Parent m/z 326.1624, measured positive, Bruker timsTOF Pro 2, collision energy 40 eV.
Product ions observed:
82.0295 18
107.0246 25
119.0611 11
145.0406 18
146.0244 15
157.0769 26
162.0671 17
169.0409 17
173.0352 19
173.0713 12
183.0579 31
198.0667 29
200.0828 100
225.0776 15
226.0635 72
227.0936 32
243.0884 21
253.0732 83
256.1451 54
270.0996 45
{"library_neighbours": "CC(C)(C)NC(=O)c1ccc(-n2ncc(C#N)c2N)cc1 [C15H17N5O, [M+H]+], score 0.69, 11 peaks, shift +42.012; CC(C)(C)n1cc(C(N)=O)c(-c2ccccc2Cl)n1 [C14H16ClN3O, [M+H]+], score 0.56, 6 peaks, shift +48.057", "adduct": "[M+H]+", "candidate_formulas": "C11H21F2N5O4 (-3.2 ppm), C17H19N5O2 (+3.8 ppm), C17H27NOS2 (+5.3 ppm); 28 CHNOPSFCl formulas within 10 ppm", "formula": "C17H19N5O2", "precursor_ion": "C17H20N5O2+", "smiles": "CCC(C)NC(=O)c1ccc(Nc2ncnc3onc(C)c23)cc1"}
